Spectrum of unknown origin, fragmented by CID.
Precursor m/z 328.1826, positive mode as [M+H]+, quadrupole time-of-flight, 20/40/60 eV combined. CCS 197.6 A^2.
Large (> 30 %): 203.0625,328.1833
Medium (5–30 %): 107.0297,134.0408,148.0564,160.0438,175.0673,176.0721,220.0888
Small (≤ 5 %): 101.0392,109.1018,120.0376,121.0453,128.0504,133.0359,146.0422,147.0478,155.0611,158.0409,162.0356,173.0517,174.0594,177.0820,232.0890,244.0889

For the [M+H]+ case the neutral comes to 328.1826 - 1.0073 = 327.1753 Da.
My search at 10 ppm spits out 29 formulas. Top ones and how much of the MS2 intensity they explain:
C21H26ClN -0.2 ppm, 51%
C13H30ClN3O2S +1.8 ppm, 70%
C19H22FN3O +1.9 ppm, 92%
C12H30N3O3PS +2.4 ppm, 68%
C9H20F3N9O +3.2 ppm, 64%
The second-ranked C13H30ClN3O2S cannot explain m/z 107.0297, whereas C19H22FN3O assigns it as C7H4F+.
Record: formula C19H22FN3O; mass accuracy +1.9 ppm; RDBE 10; chosen by fragment support.
Fragment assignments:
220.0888 C11H11FN3O+, loss of C8H12
203.0625 C11H8FN2O+, loss of C8H15N
175.0673 C10H8FN2+, loss of C9H15NO
160.0438 C9H5FN2+, loss of C10H18NO
148.0564 C9H7FN+, loss of C10H16N2O
134.0408 C8H5FN+, loss of C11H18N2O
107.0297 C7H4F+, loss of C12H19N3O
Substructure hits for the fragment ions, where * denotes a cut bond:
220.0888 *NC(=O)c1cc(-c2cnn(C)c2)ccc1F
203.0625 *C(=O)c1cc(-c2cnn(C)c2)ccc1F
175.0673 *c1cc(-c2cnn(C)c2)ccc1F
160.0438 *c1cc(-c2cnn(*)c2)ccc1F
Best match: c1cc(F)c(C(=O)NC2CC2C2CCCC2)cc1-c1cnn(C)c1 [C19H22FN3O]
